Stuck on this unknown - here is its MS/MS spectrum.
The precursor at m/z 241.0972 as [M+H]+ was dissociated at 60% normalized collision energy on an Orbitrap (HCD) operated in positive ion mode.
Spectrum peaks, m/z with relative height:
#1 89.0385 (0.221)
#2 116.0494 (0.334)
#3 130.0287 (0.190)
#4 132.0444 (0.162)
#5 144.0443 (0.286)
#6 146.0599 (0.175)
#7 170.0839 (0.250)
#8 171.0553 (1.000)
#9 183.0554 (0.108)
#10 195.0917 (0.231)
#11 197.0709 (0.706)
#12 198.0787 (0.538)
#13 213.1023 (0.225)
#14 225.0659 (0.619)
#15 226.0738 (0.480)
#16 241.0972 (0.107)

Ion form [M+H]+; neutral M computed as 241.0972 - 1.0073 = 240.0899.
There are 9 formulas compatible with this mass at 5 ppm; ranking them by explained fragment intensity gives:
C14H12N2O2 +0.2 ppm, 100%
C6H14ClFN6O -1.0 ppm, 91%
C11H13FN2O3 -4.6 ppm, 16%
Note: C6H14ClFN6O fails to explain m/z 195.0917, but C14H12N2O2 accounts for it as C13H11N2+.
Best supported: C14H12N2O2, mass error +0.2 ppm, RDBE 10.
Given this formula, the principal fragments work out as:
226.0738 C13H10N2O2+, loss of a methyl radical (CH3)
225.0659 C13H9N2O2+, loss of CH4
198.0787 C12H10N2O+, loss of C2H3O
197.0709 C12H9N2O+, loss of C2H4O
195.0917 C13H11N2+, loss of CH2O2
171.0553 C10H7N2O+, loss of C4H6O
170.0839 C11H10N2+, loss of C3H3O2
Pretty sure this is CC(C)c1nc2c([nH]1)C(=O)C(=O)c1ccccc1-2 - formula checks out as C14H12N2O2.
